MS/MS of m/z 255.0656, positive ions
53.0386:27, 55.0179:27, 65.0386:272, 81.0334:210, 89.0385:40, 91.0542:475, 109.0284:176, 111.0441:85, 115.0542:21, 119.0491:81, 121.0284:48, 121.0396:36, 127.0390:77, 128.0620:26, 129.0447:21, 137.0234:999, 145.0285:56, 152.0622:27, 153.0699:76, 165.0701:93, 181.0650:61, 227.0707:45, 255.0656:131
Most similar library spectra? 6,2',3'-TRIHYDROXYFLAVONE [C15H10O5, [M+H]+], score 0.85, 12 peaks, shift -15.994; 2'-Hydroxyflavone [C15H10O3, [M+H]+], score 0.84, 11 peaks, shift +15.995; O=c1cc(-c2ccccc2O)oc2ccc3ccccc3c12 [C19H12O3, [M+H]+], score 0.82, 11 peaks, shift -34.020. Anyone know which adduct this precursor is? [M+H]+. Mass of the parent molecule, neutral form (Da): 254.0579. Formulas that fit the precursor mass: C8H16ClN2O3P (-1.5 ppm), C15H10O4 (+1.6 ppm), C13H12F2OS (+2.5 ppm), C7H14N2O6S (+4.2 ppm), C10H11ClN4O2 (+5.0 ppm); 14 CHNOPSFCl formulas within 5 ppm. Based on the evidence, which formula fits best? C15H10O4. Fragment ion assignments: 145.0285 C9H5O2+; 119.0491 C8H7O+; 65.0386 C5H5+. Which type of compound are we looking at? Flavonoids / Flavones. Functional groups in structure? phenol; benzene ring. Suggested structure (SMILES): c1(=O)cc(-c2ccccc2O)oc2ccc(O)cc12. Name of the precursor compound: 6,2'-Dihydroxyflavone. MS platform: Orbitrap ID-X. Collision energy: NCE 60.
